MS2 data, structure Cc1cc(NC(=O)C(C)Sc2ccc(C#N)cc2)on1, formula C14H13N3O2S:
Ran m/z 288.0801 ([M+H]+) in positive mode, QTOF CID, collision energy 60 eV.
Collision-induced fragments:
82.0290 <51>, 90.0347 <58>, 99.0551 <22>, 103.0410 <30>, 112.0777 <15>, 134.0060 <100>, 134.0090 <23>, 135.0296 <15>
Ion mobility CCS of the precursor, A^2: 168.7
